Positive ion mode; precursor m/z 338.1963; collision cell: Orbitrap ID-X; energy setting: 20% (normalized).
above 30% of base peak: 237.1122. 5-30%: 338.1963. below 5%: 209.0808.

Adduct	[M+H]+
Formula	C18H27NO5
Smiles	CCOc1cc(C(=O)NCC2CCCO2)cc(OCC)c1OCC
